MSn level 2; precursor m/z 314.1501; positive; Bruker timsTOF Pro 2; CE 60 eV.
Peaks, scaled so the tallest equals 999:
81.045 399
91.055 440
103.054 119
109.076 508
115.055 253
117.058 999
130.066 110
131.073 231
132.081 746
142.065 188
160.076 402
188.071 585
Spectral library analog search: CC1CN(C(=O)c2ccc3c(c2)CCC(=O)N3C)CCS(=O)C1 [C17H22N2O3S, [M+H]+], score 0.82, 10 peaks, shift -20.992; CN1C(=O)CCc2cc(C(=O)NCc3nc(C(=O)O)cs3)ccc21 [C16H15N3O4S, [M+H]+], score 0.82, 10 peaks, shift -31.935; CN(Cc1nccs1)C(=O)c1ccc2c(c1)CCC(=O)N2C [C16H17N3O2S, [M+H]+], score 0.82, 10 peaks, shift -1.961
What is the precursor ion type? [M+H]+
Formulas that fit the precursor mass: C8H21FN7O3P (+0.2 ppm), C17H19N3O3 (+0.6 ppm), C11H25Cl2N5O (-2.5 ppm), C9H23N5O5S (+2.7 ppm), C13H23F3NO2P (+3.1 ppm); 36 CHNOPSFCl formulas within 10 ppm
Proposed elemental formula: C17H19N3O3
Write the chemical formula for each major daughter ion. 188.071 C11H10NO2+, 132.081 C9H10N+, 117.058 C8H7N+, 109.076 C6H9N2+, 91.055 C7H7+
Telltale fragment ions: 91.055 = benzyl/tropylium
Annotation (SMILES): CN1C(=O)CCc2cc(C(=O)OCCCn3cccn3)ccc21
Compound: 3-(1H-pyrazol-1-yl)propyl 1-methyl-2-oxo-1,2,3,4-tetrahydroquinoline-6-carboxylate
